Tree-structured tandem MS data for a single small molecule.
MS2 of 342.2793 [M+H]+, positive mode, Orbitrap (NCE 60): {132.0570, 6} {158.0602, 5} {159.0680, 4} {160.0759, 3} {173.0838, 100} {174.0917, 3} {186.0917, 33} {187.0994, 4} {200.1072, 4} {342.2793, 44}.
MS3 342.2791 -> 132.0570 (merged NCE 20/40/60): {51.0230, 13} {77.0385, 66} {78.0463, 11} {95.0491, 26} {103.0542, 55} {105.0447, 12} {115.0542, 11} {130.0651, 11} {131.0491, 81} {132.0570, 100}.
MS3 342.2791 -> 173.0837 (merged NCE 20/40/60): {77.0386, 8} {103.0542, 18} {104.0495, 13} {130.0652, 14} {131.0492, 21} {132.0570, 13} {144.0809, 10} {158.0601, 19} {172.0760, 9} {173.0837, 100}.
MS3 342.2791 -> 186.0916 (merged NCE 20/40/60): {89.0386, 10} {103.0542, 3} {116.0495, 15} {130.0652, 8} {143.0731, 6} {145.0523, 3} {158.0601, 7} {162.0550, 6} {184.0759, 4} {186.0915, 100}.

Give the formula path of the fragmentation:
C23H36NO+ -(C12H25)-> C11H11NO+
C23H36NO+ -(C11H24)-> C12H12NO+
{"formula": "C23H35NO", "smiles": "Cn1c(CCCCCCCCCCCCC)cc(=O)c2ccccc21", "name": "Dihydroevocarpine", "main_family": "Rutaceae"}
